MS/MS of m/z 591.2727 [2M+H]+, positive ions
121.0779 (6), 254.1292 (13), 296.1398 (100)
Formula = C17H17N3O2
Smiles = CC(C(=O)Nc1ccc2c(c1)NC(=O)CC2)c1cccnc1
Instrument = Bruker timsTOF Pro 2
Collision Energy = 60 eV
Ccs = 279.1
